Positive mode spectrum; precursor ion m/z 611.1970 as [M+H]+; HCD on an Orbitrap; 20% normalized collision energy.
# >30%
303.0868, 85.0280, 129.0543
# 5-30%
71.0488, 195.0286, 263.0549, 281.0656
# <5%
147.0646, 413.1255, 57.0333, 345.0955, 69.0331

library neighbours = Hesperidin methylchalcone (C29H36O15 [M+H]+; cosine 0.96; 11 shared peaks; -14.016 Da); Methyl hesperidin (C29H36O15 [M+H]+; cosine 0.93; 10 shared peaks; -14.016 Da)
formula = C28H34O15
class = Phenylpropanoids and polyketides > Flavonoids > Flavonoid glycosides
np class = Shikimates and Phenylpropanoids > Flavonoids
smiles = COc1ccc(C2CC(=O)c3c(O)cc(OC4OC(COC5OC(C)C(O)C(O)C5O)C(O)C(O)C4O)cc3O2)cc1O
name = hesperidin
main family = Rutaceae
